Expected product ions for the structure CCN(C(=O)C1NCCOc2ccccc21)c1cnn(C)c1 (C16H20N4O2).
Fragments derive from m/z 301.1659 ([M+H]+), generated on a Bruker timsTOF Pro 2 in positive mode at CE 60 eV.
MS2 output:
77.039	299
91.055	359
93.071	114
103.055	343
107.050	120
118.066	78
119.050	55
120.045	211
120.082	87
121.066	236
130.066	54
131.050	404
133.053	127
136.087	49
146.061	101
148.076	999
